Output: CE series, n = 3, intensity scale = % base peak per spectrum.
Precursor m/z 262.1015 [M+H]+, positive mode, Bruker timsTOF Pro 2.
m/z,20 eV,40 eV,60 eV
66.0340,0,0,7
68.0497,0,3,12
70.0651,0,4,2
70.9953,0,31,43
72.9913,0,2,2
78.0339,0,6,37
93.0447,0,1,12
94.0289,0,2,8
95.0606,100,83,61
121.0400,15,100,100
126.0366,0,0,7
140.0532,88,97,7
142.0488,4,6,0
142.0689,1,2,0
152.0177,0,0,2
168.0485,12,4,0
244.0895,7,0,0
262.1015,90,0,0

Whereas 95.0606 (C5H7N2+) is the most intense fragment under gentle conditions, 121.0400 (C6H5N2O+) prevails under harsh ones.
Major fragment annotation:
168.0485 C8H10NOS+, 140.0532 C7H10NS+, 121.0400 C6H5N2O+, 95.0606 C5H7N2+, 93.0447 C5H5N2+, 78.0339 C5H4N+
Predicted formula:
C13H15N3OS
2D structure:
CC(C)c1nc(CC(=O)Nc2cccnc2)cs1
